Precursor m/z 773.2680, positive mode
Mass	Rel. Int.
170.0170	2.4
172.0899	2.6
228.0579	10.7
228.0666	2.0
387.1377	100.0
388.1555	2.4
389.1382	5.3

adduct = [2M+H]+
formula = C20H20ClFN4O
smiles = C(c1nnc(-c2ccccc2)n1C)N1CCOC(c2ccc(F)c(Cl)c2)C1
name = 2-(3-chloro-4-fluorophenyl)-4-[(4-methyl-5-phenyl-4H-1,2,4-triazol-3-yl)methyl]morpholine
instrument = Bruker timsTOF Pro 2
collision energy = 40 eV
ccs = 260.6
